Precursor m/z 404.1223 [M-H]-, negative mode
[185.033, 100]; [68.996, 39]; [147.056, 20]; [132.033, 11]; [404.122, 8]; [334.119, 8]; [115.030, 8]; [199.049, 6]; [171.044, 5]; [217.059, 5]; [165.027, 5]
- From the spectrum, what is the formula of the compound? C20H18F3N3O3
- What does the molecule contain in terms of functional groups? amide; benzene ring; imidazole; trifluoromethyl
- Which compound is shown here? N-[(3,4-DIHYDRO-2H-1,5-BENZODIOXEPIN-7-YL)METHYL]-2-[2-(TRIFLUOROMETHYL)-1H-1,3-BENZODIAZOL-1-YL]ACETAMIDE
- Structure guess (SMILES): O=C(Cn1c(C(F)(F)F)nc2ccccc21)NCc1ccc2c(c1)OCCCO2
- Instrument: Orbitrap ID-X, MSn scans merged into one pseudo-MS2
- Which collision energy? stepped or merged NCE 20/30/40/60
